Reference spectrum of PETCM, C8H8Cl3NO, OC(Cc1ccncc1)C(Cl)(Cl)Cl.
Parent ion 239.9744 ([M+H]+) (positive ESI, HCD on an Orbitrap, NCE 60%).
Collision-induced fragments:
80.0493 (165) (C5H6N+)
93.0571 (1000) (C6H7N+)
104.0493 (55) (C7H6N+)
106.0650 (87) (C7H8N+)
140.0261 (105) (C7H7ClN+)
152.0262 (66) (C8H7ClN+)
186.9953 (79) (C8H7Cl2N+)
203.9982 (56) (C8H8Cl2NO+)
